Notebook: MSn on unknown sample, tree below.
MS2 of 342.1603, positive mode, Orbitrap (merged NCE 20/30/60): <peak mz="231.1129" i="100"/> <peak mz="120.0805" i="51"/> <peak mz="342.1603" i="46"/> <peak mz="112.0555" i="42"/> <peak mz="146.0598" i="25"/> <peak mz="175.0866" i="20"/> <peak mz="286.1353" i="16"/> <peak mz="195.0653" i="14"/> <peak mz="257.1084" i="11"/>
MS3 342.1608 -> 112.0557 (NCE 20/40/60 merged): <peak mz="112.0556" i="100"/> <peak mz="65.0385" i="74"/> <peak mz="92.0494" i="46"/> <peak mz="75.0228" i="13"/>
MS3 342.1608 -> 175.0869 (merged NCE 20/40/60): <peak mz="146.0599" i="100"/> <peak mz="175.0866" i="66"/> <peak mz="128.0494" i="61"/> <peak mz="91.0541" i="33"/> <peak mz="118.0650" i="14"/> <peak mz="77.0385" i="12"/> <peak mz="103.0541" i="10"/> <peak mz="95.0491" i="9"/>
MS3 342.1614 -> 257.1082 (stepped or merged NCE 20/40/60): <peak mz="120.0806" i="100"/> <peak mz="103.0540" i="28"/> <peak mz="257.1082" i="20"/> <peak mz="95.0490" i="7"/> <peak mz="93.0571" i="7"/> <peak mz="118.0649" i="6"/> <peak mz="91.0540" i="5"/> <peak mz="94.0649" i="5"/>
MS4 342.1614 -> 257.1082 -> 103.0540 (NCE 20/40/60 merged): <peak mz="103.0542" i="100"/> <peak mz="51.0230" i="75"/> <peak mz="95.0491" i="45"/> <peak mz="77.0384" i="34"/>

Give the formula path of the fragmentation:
C19H21FN3O2+ -(C13H14N2O2)-> C6H7FN+
C19H21FN3O2+ -(C9H10FNO)-> C10H11N2O+
C19H21FN3O2+ -(C4H7NO)-> C15H14FN2O+ -(C7H7FN2O)-> C8H7+
adduct	[M+H]+
formula	C19H20FN3O2
smiles	CCC(=O)N1CCc2ccc(NC(=O)Nc3ccccc3F)cc2C1
